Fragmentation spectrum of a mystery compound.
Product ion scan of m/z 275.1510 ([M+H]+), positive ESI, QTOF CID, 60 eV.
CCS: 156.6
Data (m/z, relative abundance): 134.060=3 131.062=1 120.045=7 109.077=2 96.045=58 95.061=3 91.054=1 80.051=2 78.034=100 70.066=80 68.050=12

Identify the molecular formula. C14H18N4O2. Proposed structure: CC(C#N)CNC(=O)N1CCC(Oc2ccccn2)C1.
